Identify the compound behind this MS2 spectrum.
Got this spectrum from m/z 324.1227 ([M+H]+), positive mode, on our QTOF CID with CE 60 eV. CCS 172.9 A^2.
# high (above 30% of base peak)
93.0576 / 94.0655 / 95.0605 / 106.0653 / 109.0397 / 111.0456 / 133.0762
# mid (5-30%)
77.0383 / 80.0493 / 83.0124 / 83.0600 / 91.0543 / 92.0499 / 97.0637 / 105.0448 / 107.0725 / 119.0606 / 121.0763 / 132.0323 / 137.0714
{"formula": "C14H18ClN5O2", "name": "(2R,3R)-N-(4-chloro-3-methyl-1H-pyrazol-5-yl)-2-(1-methyl-1H-pyrazol-5-yl)oxane-3-carboxamide", "smiles": "Cc1n[nH]c(NC(=O)C2CCCOC2c2ccnn2C)c1Cl"}
